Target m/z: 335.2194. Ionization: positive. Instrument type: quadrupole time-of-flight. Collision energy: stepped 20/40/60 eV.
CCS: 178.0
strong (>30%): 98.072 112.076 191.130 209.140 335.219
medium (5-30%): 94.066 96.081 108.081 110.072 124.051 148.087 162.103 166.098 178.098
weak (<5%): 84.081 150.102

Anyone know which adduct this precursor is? [M+H]+
Formulas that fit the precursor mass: C16H26N6O2 (+1.2 ppm), C13H27FN6O3 (-2.2 ppm), C16H28F6 (+7.8 ppm), C13H30N6O2S (-8.9 ppm); 21 CHNOPSFCl formulas within 10 ppm
Formula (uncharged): C16H26N6O2
State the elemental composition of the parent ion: C16H27N6O2+
What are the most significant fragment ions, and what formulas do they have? 209.140 C10H17N4O+, 191.130 C10H15N4+, 178.098 C9H12N3O+, 166.098 C8H12N3O+, 148.087 C8H10N3+, 112.076 C6H10NO+, 110.072 C5H8N3+, 98.072 C4H8N3+
Compound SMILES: Cn1cnnc1CC1(O)CCCN(Cc2nc(C(C)(C)C)no2)C1
Q: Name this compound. 1-[(3-tert-butyl-1,2,4-oxadiazol-5-yl)methyl]-3-[(4-methyl-4H-1,2,4-triazol-3-yl)methyl]piperidin-3-ol
